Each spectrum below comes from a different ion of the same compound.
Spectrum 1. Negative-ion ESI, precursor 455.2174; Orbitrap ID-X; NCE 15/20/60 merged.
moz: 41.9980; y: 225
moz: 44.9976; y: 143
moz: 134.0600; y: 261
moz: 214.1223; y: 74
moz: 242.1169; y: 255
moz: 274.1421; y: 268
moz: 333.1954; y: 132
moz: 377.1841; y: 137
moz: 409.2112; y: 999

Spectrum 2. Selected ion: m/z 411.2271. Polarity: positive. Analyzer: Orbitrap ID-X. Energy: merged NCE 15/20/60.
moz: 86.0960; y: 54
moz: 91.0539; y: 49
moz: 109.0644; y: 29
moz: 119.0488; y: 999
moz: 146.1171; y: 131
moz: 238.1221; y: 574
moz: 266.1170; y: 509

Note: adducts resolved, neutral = 410.2192 from 455.2174 as [M+HCOO]-, 410.2198 from 411.2271 as [M+H]+.
What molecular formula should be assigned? C24H30N2O4. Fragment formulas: from the [M+H]+ precursor, 266.1170 C17H16NO2+; 238.1221 C16H16NO+; 146.1171 C7H16NO2+; 119.0488 C8H7O+; 86.0960 C5H12N+. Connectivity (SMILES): COC(=O)C(CC(C)C)NC(=O)C(Cc1ccccc1)NC(=O)c1ccc(C)cc1.
